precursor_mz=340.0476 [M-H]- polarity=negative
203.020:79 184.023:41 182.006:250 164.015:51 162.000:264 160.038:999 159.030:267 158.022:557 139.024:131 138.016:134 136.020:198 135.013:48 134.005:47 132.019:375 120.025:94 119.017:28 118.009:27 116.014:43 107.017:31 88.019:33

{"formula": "C12H14F3NO5S", "fragments": "182.006 C8H2F2NO2-, 162.000 C8HFNO2-, 160.038 C7H5F3N-, 158.022 C7H3F3N-, 138.016 C7H2F2N-", "smiles": "COC(C)CS(=O)(=O)Nc1ccc(C(=O)O)c(C(F)(F)F)c1", "instrument": "Bruker timsTOF Pro 2", "collision_energy": "60 eV", "ccs": "167.8"}
